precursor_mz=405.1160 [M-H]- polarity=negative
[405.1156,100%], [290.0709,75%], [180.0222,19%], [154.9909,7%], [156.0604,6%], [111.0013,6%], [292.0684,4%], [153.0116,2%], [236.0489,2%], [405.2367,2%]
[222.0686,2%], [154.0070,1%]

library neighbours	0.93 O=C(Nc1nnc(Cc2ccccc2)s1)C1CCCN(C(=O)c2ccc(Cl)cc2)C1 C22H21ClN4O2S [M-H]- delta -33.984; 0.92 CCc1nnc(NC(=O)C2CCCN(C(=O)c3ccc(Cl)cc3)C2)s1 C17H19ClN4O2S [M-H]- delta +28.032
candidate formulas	C19H23ClN4O2S (+0.6 ppm), C17H19FN6O3S (+2.3 ppm), C15H29Cl2FN2O3S (-6.7 ppm), C10H21F6N4O4P (+6.9 ppm); 183 CHNOPSFCl formulas within 10 ppm
formula	C19H23ClN4O2S
fragments	180.0222 C9H7ClNO-; 156.0604 C6H10N3S-; 111.0013 C6H4Cl-
name	1-(4-chlorobenzoyl)-N-[5-(2-methylpropyl)-1,3,4-thiadiazol-2-yl]piperidine-3-carboxamide
smiles	CC(C)Cc1nnc(NC(=O)C2CCCN(C(=O)c3ccc(Cl)cc3)C2)s1
instrument	Bruker timsTOF Pro 2
collision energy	20/40/60 eV combined
ccs	201.6
